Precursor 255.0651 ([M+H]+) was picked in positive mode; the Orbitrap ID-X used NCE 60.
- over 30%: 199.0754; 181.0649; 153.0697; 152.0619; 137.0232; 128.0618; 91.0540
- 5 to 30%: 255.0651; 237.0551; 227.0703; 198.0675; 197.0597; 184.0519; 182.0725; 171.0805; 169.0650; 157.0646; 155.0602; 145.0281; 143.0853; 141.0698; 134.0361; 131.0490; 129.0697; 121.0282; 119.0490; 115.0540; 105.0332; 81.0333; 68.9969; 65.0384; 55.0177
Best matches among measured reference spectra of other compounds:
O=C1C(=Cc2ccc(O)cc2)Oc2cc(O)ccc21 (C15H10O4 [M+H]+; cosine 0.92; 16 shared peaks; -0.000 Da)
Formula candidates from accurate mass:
C15H10O4 (-0.3 ppm), C9H16Cl2N2O2 (-4.2 ppm), C12H11FO5 (-4.8 ppm); 16 CHNOPSFCl formulas within 5 ppm
What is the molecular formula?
C15H10O4
Interpreted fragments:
227.0703 C14H11O3+; 119.0490 C8H7O+; 65.0384 C5H5+
Chemical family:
Isoflavonoids / Isoflav-2-enes
Elucidated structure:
O=c1c(-c2ccc(O)cc2)coc2cc(O)ccc12
Any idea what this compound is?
daidzein
